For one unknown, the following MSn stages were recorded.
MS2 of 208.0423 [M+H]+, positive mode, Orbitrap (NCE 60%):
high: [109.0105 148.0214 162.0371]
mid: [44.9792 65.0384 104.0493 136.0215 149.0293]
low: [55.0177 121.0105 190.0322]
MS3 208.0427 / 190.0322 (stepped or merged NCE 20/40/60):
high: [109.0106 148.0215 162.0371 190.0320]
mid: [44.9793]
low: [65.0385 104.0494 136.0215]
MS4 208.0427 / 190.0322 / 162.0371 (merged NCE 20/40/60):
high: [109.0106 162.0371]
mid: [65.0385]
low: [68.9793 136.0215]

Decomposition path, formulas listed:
C10H10NO2S+, minus H2O gives C10H8NOS+, minus CO gives C9H8NS+
Q: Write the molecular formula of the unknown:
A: C10H9NO2S
Q: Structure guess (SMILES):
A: c1ccc2sc(CCC(=O)O)nc2c1
